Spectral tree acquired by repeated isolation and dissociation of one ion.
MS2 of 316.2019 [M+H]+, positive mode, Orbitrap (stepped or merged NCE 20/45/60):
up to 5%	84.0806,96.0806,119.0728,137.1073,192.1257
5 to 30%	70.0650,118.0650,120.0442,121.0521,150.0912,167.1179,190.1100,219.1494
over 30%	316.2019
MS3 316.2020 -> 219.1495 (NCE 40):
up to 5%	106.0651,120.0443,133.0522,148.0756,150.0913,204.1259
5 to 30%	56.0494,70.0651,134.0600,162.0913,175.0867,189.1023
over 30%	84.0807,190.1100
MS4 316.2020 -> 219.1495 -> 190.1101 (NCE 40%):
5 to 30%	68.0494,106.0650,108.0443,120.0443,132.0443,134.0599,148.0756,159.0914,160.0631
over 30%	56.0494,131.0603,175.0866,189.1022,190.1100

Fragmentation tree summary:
C18H26N3O2+ -(C5H7NO)-> C13H19N2O+ -(C2H5)-> C11H14N2O+
FORMULA	C18H25N3O2
SMILES	COc1ccccc1N1CCN(C2CCN(C3CC3)C2=O)CC1
NAME	1-cyclopropyl-3-[4-(2-methoxyphenyl)piperazin-1-yl]pyrrolidin-2-one
